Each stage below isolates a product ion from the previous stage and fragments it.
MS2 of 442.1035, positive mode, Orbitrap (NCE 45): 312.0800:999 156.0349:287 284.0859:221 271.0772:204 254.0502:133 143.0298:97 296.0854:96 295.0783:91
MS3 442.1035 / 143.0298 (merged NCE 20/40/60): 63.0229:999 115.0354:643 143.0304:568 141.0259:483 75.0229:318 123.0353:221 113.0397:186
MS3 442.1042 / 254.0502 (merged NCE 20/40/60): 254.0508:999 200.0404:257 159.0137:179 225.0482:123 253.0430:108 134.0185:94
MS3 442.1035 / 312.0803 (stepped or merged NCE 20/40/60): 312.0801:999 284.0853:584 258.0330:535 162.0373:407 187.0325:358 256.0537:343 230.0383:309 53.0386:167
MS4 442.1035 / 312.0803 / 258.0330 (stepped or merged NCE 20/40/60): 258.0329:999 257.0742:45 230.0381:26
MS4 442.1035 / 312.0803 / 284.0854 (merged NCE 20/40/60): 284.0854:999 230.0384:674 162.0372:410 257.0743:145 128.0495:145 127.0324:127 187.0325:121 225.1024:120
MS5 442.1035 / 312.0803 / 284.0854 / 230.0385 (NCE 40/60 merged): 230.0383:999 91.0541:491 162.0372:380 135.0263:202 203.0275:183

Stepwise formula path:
C22H18F2N3O3S+, minus C15H13N3O2S gives C7H5F2O+
C22H18F2N3O3S+, minus C6H4F2O gives C16H14N3O2S+, minus C4H6 gives C12H8N3O2S+
C22H18F2N3O3S+, minus C6H4F2O gives C16H14N3O2S+, minus CO gives C15H14N3OS+, minus C4H6 gives C11H8N3OS+
Ionization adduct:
[M+H]+
What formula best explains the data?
C22H17F2N3O3S
Write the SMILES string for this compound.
Cc1nc2scc(-c3cccc(NC(=O)COc4ccc(F)cc4F)c3)n2c(=O)c1C
